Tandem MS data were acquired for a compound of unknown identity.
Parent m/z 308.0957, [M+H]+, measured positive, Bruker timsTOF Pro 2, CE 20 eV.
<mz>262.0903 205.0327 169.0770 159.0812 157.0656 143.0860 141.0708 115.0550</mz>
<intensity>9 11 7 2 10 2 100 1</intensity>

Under [M+H]+, neutral M equals 308.0957 - 1.0073 = 307.0884 Da.
Candidate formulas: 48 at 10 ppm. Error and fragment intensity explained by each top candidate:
C14H15FN3O2P -0.5 ppm, 100%
C13H11F2N5O2 +1.1 ppm, 100%
C15H17NO4S +1.9 ppm, 100%
C9H18N5O3PS +5.3 ppm, 100%
C13H14FN5OS -6.1 ppm, 100%
NOTE: C15H17NO4S and C13H11F2N5O2 tie on coverage -> reporting C15H17NO4S (+1.9 ppm, RDBE 8)
The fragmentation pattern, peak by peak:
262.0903 C14H16NO2S+, loss of formic acid (or H2O + CO) (CH2O2)
205.0327 C11H9O2S+, loss of C4H9NO2
141.0708 C11H9+, loss of C4H9NO4S
Cleavage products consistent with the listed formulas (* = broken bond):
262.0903 *C(C)N(C)S(=O)(=O)c1c(C)ccc2ccccc12
205.0327 *S(=O)(=O)c1c(C)ccc2ccccc12
141.0708 *c1c(C)ccc2ccccc12
Pretty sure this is 2-(N-methyl-2-methylnaphthalene-1-sulfonamido)propanoic acid, C15H17NO4S, SMILES Cc1ccc2ccccc2c1S(=O)(=O)N(C)C(C)C(=O)O.
